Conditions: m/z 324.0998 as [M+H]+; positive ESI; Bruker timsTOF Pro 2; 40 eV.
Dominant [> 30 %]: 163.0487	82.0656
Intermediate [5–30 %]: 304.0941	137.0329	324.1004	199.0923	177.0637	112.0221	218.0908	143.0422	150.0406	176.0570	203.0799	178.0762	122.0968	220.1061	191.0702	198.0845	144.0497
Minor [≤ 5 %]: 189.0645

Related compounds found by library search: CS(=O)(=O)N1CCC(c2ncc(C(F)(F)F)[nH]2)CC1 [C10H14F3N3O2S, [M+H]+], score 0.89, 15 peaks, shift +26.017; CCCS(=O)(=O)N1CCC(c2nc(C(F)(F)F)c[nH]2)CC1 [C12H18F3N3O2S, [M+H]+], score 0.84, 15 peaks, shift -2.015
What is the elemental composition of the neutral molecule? C12H16F3N3O2S
Best-matching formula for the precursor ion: C12H17F3N3O2S+
In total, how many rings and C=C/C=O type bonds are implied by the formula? 5
Resolved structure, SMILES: O=S(=O)(C1CC1)N1CCC(c2ncc(C(F)(F)F)[nH]2)CC1
